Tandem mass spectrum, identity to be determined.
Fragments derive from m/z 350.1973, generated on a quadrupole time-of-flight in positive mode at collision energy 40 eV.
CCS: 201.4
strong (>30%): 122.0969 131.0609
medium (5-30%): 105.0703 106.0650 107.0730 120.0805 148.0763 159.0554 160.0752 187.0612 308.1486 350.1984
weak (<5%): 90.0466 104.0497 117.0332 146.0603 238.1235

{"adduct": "[M+H]+", "neutral_mass": "349.1903", "precursor_ion": "C20H24N5O+", "fragments": "308.1486 C17H18N5O+; 187.0612 C9H7N4O+; 160.0752 C10H10NO+; 148.0763 C9H10NO+; 122.0969 C8H12N+; 120.0805 C8H10N+; 105.0703 C8H9+", "neutral_losses": "C3H6 (propene) to 308.1486", "formula": "C20H23N5O", "rdbe": "12", "groups": "amide; benzene ring", "smiles": "Cc1ccc(C)c(N(C(=O)Cc2ccc(-n3cnnn3)cc2)C(C)C)c1", "name": "N-(2,5-dimethylphenyl)-N-(propan-2-yl)-2-[4-(1H-1,2,3,4-tetrazol-1-yl)phenyl]acetamide"}
